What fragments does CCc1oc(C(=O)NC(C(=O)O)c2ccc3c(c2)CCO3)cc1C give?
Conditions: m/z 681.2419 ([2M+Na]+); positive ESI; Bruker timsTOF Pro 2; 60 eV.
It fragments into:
**s (over 30%)** 199.037 [C10H8NaO3+]
**m (5 to 30%)** 171.042 [C9H8NaO2+]; 176.068 [C8H11NNaO2+]
**w (up to 5%)** 155.047 [C9H8NaO+]
Ion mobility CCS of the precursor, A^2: 269.0
